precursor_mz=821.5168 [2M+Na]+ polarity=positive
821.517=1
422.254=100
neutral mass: 399.2634
formula: C22H33N5O2
fragments: 422.254 C22H33N5NaO2+
instrument: Bruker timsTOF Pro 2
collision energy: stepped 20/40/60 eV
ccs: 287.9
